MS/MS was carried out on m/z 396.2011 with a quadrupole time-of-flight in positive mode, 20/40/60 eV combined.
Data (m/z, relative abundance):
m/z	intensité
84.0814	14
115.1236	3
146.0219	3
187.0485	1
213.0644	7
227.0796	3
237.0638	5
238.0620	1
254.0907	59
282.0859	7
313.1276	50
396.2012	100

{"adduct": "[M+H]+", "neutral_mass": "395.1933", "precursor_ion": "C19H25F3N5O+", "fragments": "313.1276 C14H16F3N4O+; 282.0859 C13H11F3N3O+; 254.0907 C12H11F3N3+; 237.0638 C12H8F3N2+; 146.0219 C6H3F3N+; 84.0814 C5H10N+", "diagnostic_ions": "84.0814 = tetrahydropyridinium (piperidine type)", "formula": "C19H24F3N5O", "groups": "amide; secondary amine; pyridine; piperidine; pyrazole; trifluoromethyl", "name": "2-{3,5-dimethyl-1-[5-(trifluoromethyl)pyridin-2-yl]-1H-pyrazol-4-yl}-N-methyl-N-(piperidin-4-yl)acetamide", "smiles": "Cc1nn(-c2ccc(C(F)(F)F)cn2)c(C)c1CC(=O)N(C)C1CCNCC1"}
